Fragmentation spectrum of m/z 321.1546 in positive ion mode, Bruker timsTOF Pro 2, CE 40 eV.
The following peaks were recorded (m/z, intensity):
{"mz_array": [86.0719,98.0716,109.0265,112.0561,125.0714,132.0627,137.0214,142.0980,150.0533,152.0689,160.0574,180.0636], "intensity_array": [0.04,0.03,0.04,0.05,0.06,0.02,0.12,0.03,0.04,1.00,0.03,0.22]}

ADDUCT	[M+NH4]+
FORMULA	C15H17N3O4
SMILES	CCn1ccc(CC(=O)Nc2ccc(C(=O)O)c(OC)c2)n1
